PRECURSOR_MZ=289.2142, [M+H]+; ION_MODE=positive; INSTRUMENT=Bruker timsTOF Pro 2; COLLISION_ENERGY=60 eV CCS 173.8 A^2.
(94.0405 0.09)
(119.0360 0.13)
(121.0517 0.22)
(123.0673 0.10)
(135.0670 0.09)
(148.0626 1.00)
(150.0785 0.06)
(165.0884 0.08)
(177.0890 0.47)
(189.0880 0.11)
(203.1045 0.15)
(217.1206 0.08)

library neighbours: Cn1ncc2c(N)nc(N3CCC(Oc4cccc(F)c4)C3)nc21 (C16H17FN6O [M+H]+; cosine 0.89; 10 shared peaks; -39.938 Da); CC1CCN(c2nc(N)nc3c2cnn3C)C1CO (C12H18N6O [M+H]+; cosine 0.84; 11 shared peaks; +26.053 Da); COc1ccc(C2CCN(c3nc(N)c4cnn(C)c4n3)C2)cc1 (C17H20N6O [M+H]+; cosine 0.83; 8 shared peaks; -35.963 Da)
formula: C15H24N6
precursor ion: C15H25N6+
smiles: C1C(C(C)(C)C)CCCN1c1nc(N)c2cnn(C)c2n1
